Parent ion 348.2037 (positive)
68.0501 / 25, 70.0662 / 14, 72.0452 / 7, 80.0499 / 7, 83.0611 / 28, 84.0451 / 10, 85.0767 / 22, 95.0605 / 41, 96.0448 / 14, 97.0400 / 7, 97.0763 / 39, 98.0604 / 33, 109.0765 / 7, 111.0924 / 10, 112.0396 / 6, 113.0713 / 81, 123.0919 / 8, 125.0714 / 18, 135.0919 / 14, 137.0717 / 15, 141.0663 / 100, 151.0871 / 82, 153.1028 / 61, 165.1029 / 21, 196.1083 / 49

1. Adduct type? [M+H]+
2. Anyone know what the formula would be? C17H25N5O3
3. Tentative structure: CCc1noc(COC2CN(CC3CCOC3c3ccnn3C)C2)n1
4. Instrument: Bruker timsTOF Pro 2
5. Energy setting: 40 eV
6. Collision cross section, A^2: 175.4
